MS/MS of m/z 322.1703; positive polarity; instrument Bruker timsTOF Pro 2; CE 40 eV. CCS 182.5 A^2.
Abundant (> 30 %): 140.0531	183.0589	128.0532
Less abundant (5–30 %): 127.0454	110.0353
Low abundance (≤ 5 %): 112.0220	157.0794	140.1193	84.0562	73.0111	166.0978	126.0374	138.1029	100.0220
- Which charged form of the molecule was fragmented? [M+H]+
- Uncharged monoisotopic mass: 321.1623
- What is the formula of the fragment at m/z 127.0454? C6H9NS+
- What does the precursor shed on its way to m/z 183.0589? C7H13N3
- Assigned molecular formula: C15H23N5OS
- Double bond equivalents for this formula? 7
- Moieties: urea; pyrazole; thiazole
- Structure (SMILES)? Cc1csc(C(C)CNC(=O)Nc2cnn(CC(C)C)c2)n1
- What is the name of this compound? 1-[2-(4-methyl-1,3-thiazol-2-yl)propyl]-3-[1-(2-methylpropyl)-1H-pyrazol-4-yl]urea
